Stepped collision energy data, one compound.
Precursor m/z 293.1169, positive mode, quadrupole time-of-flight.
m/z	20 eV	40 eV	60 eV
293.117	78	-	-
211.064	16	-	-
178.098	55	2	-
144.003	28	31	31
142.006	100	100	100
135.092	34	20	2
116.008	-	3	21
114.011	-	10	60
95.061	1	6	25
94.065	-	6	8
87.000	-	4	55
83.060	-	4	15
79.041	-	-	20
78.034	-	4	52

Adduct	[M+H]+
Fragments	211.064 C10H12ClN2O+, 178.098 C9H12N3O+, 142.006 C6H5ClNO+, 135.092 C8H11N2+, 114.011 C5H5ClN+, 95.061 C5H7N2+, 83.060 C4H7N2+, 79.041 C5H5N+
Formula	C14H17ClN4O
Smiles	Clc1cc(C(=O)N2CCCC2c2cnn(C)c2)n(C)c1
Name	4-[1-(4-chloro-1-methyl-1H-pyrrole-2-carbonyl)pyrrolidin-2-yl]-1-methyl-1H-pyrazole
